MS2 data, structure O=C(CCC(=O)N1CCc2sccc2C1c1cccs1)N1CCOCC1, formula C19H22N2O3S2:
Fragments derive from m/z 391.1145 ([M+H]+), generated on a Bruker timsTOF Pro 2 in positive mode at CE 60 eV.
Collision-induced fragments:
m (5-30%): m/z 97.011 114.055 121.011 173.032 189.990
s (above 30% of base peak): m/z 142.087 170.082 171.027
Ion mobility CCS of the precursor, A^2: 194.0
